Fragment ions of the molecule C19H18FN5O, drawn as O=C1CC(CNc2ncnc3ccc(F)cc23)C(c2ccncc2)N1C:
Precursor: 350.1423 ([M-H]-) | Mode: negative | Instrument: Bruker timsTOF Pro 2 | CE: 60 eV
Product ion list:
115.030:4[C7H3N2-] 118.066:5[C8H8N-] 120.025:8 127.030:5[C8H3N2-] 135.037:100 147.036:4[C8H4FN2-] 148.044:2[C8H5FN2-] 149.053:6[C8H6FN2-] 158.048:2 160.032:32[C8H3FN3-] 162.048:77[C8H5FN3-] 176.063:4[C9H7FN3-]
Ion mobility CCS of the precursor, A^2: 182.2
